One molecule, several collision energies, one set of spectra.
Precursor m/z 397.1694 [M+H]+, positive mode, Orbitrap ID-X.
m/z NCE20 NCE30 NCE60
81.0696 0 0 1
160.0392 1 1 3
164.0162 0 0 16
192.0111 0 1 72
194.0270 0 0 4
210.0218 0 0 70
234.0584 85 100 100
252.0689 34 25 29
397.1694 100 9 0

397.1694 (C21H25N4O2S+) dominates at low energy and 234.0584 (C12H12NO2S+) at high energy.
Assign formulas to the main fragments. 234.0584 C12H12NO2S+; 192.0111 C9H6NO2S+; 164.0162 C8H6NOS+
Chemical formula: C21H24N4O2S
Chemical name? 2-METHYL-5-PROPYL-3-[4-(PYRIDIN-2-YL)PIPERAZINE-1-CARBONYL]-4H,5H-THIENO[3,2-C]PYRIDIN-4-ONE
Predicted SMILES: CCCn1ccc2sc(C)c(C(=O)N3CCN(c4ccccn4)CC3)c2c1=O
